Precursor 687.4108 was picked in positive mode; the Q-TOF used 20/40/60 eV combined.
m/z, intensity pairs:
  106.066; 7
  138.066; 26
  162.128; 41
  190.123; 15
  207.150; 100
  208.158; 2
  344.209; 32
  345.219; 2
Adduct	[2M+H]+
Formula	C18H25N5O2
Smiles	CCN(CC)C(=O)C(NC(=O)Nc1cc(C)nn1C)c1ccccc1
